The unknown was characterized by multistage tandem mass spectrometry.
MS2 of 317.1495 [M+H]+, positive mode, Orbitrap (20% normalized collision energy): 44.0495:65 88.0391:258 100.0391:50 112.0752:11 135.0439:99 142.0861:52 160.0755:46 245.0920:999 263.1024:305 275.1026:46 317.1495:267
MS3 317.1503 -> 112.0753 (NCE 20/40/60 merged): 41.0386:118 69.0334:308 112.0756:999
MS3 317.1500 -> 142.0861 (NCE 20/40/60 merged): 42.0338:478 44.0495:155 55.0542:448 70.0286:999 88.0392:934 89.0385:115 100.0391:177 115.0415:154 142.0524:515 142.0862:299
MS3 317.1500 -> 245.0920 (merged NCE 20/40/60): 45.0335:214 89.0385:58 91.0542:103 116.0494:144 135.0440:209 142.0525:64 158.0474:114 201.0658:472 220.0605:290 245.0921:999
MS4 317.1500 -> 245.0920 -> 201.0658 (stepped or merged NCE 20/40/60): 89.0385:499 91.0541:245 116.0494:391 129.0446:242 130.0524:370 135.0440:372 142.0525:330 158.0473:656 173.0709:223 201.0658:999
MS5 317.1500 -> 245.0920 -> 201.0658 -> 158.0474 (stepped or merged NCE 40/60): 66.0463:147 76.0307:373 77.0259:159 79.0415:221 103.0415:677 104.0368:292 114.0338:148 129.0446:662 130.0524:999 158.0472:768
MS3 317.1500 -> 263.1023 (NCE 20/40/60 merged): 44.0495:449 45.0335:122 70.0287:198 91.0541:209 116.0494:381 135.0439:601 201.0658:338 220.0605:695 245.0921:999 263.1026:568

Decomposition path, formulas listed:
C17H21N2O4+ -(C11H11NO3)-> C6H10NO+
C17H21N2O4+ -(C10H9NO2)-> C7H12NO2+
C17H21N2O4+ -(C4H8O)-> C13H13N2O3+ -(C2H4O)-> C11H9N2O2+ -(C2H3O)-> C9H6N2O+
C17H21N2O4+ -(C4H6)-> C13H15N2O4+
State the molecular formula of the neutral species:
C17H20N2O4
Can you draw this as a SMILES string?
COc1ccccc1-c1cc(C(=O)N2CCOCCC2C)no1
